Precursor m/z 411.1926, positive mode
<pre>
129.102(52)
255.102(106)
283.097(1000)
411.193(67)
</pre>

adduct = [M+H]+
candidate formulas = C22H31ClO5 (-1.7 ppm), C23H26N2O5 (+2.8 ppm), C12H25F2N10O2P (-3.5 ppm), C19H30F3O4P (+4.7 ppm); 64 CHNOPSFCl formulas within 5 ppm
formula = C23H26N2O5
smiles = N1(C(=O)Cc2c(C)c3cc4c(C)c(C)oc4c(C)c3oc2=O)CCC(C(N)=O)CC1
instrument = Orbitrap ID-X
collision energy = NCE 15
